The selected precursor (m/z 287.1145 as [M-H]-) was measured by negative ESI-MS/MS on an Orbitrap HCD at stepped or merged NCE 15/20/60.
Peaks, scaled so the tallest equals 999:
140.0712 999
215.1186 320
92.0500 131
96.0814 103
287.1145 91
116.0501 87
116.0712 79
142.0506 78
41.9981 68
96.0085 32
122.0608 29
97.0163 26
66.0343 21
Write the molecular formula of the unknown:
C14H16N4O3
Structure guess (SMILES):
CC(C)C(NC(=O)c1cn(-c2ccccc2)nn1)C(=O)O
